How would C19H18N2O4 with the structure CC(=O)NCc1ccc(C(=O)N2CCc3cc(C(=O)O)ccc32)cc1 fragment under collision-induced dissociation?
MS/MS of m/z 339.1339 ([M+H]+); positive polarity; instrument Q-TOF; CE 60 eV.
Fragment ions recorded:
strong (>30%): 89.0386 [C7H5+] 90.0466 [C7H6+] 106.0652 [C7H8N+] 134.0605 [C8H8NO+]
medium (5-30%): 79.0544 [C6H7+] 116.0500 [C8H6N+] 118.0418 [C8H6O+] 176.0712 [C10H10NO2+]
Ion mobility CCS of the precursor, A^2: 186.6
